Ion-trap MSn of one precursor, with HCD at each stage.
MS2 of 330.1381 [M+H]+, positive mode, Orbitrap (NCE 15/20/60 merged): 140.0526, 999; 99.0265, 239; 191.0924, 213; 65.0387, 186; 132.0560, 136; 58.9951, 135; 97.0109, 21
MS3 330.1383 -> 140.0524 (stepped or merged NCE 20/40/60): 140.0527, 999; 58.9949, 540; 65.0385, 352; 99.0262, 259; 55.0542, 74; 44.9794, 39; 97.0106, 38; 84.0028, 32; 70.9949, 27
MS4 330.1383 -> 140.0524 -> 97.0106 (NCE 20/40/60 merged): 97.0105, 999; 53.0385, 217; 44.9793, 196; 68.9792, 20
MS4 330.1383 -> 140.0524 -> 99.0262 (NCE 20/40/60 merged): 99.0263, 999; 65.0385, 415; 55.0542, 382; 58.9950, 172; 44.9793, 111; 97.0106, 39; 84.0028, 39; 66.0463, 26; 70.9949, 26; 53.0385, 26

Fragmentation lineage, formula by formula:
C16H20N5OS+ -(C9H10N4O)-> C7H10NS+ -(C2H5N)-> C5H5S+
C16H20N5OS+ -(C9H10N4O)-> C7H10NS+ -(C2H3N)-> C5H7S+
1. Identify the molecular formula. C16H19N5OS
2. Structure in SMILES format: Cc1nc(C)c(C(C)N(C)C(=O)Cn2ncc3cccnc32)s1
